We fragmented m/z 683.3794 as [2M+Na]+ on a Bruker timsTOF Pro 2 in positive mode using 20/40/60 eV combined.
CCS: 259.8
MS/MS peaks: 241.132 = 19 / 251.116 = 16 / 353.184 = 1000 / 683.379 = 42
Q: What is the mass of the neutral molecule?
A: 330.1943
Q: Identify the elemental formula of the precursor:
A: C38H52N4NaO6+
Q: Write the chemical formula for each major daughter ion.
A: 353.184 C19H26N2NaO3+
Q: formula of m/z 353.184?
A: C19H26N2NaO3+
Q: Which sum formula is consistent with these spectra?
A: C19H26N2O3
Q: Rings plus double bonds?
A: 8
Q: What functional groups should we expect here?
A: amide, lactam, alcohol, benzene ring
Q: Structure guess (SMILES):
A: Cc1cc(C)c(N2CCC(NC(=O)C3(O)CCCC3)C2=O)c(C)c1
Q: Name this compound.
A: 1-hydroxy-N-[2-oxo-1-(2,4,6-trimethylphenyl)pyrrolidin-3-yl]cyclopentane-1-carboxamide
